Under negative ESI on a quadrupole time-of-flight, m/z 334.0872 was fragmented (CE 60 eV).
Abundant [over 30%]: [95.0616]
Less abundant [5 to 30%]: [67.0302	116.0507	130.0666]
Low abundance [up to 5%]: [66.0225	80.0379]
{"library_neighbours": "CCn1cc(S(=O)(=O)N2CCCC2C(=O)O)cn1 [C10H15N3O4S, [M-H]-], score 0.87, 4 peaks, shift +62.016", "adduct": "[M-H]-", "candidate_formulas": "C15H15ClFN5O (-1.3 ppm), C15H17N3O4S (+1.5 ppm), C17H19Cl2N3 (-3.4 ppm), C9H20Cl2FN5O3 (+5.2 ppm); 75 CHNOPSFCl formulas within 10 ppm", "formula": "C15H17N3O4S", "smiles": "CCn1cc(S(=O)(=O)N2CC(CC(=O)O)c3ccccc32)cn1"}
